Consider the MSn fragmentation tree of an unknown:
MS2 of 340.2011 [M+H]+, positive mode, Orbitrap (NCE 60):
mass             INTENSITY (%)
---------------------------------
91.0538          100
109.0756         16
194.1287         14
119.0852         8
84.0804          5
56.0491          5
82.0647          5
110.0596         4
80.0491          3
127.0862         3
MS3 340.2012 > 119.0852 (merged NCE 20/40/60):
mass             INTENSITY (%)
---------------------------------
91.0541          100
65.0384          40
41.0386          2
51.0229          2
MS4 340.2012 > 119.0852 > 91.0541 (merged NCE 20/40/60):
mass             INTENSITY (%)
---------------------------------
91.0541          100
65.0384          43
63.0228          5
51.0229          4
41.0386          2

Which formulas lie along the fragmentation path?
C20H26N3O2+ -(C11H15N3O2)-> C9H11+ -(C2H4)-> C7H7+
1. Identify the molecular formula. C20H25N3O2
2. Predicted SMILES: CCC(C(=O)N1CCC(c2nnc(C3CC3)o2)CC1)c1ccccc1
